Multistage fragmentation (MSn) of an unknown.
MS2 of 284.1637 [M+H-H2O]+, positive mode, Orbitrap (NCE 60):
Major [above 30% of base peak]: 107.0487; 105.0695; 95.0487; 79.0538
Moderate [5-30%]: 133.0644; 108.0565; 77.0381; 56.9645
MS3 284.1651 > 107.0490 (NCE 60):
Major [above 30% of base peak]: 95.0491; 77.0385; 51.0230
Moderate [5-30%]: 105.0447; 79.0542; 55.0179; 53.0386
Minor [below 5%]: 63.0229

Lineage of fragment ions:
C18H22NO2+ -(C11H15NO)-> C7H7O+
formula: C18H23NO3
name: isoxsuprine
smiles: CC(COc1ccccc1)NC(C)C(O)c1ccc(O)cc1
